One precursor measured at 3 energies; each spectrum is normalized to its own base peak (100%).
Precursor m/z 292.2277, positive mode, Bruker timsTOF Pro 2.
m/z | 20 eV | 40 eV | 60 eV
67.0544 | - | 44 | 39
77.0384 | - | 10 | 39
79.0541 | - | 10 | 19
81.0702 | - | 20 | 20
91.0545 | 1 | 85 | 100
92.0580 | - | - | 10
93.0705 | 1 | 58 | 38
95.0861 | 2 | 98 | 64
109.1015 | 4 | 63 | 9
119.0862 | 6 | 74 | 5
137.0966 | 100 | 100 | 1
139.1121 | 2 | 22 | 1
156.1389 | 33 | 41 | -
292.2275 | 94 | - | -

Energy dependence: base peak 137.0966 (C9H13O+) at low CE -> 91.0545 (C7H7+) at high CE.
What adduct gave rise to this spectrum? [M+H]+. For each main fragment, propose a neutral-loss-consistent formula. 156.1389 C9H18NO+, 139.1121 C9H15O+, 137.0966 C9H13O+, 119.0862 C9H11+, 109.1015 C8H13+, 95.0861 C7H11+, 93.0705 C7H9+, 91.0545 C7H7+. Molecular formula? C18H29NO2. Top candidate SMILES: C(=O)(NC1CCCC12CCOCC2)C1CC12CCCCC2.
